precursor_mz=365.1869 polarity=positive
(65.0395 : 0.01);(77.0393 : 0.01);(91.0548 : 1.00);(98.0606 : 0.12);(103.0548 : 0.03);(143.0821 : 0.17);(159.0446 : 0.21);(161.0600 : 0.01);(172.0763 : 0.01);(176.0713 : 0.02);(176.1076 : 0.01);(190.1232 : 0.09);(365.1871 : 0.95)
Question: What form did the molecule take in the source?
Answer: [M+H]+
Question: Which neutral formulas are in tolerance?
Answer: C16H30Cl2N4O (-0.1 ppm), C22H24N2O3 (+2.6 ppm), C14H29ClN6OS (-4.4 ppm), C22H27ClF2 (+7.4 ppm), C15H29FN4OS2 (+8.1 ppm); 59 CHNOPSFCl formulas within 10 ppm
Question: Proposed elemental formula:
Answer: C22H24N2O3
Question: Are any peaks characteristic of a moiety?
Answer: 91.0548 = benzyl/tropylium
Question: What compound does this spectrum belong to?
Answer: N-[(4-benzylmorpholin-2-yl)methyl]-3-methyl-1-benzofuran-2-carboxamide
Question: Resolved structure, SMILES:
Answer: Cc1c(C(=O)NCC2CN(Cc3ccccc3)CCO2)oc2ccccc12
Question: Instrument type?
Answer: Bruker timsTOF Pro 2
Question: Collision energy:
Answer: 20/40/60 eV combined
Question: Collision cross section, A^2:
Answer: 195.1
